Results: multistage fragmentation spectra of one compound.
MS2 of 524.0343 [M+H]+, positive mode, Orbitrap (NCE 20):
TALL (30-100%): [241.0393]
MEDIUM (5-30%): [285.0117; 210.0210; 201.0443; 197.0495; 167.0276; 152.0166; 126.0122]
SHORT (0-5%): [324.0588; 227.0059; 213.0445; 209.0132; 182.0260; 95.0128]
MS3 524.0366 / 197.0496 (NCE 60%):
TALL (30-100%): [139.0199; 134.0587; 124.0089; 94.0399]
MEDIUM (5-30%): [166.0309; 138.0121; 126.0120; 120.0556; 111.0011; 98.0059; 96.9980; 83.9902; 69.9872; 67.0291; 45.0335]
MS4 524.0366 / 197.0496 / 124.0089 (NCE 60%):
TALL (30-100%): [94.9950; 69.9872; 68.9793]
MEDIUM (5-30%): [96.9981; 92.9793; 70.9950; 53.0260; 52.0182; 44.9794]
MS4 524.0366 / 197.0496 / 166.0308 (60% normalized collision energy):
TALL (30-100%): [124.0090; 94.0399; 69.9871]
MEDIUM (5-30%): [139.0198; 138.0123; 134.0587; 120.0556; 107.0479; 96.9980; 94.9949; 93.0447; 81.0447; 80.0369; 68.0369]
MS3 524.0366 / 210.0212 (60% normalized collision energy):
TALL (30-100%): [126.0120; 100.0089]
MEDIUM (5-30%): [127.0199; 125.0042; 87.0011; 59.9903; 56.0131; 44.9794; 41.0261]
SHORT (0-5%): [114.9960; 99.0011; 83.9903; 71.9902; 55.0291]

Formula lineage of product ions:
C19H18N5O7S3+, minus C12H9NO6S2 gives C7H9N4OS+, minus C2H5N2O gives C5H4N2S+
C19H18N5O7S3+, minus C12H9NO6S2 gives C7H9N4OS+, minus CH3O gives C6H6N4S+
C19H18N5O7S3+, minus C10H10N4O4S2 gives C9H8NO3S+
Formula: C19H17N5O7S3. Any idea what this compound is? Ceftiofur. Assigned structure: CON=C(C(=O)NC1C(=O)N2C(C(=O)O)=C(CSC(=O)c3ccco3)CSC12)c1csc(N)n1.
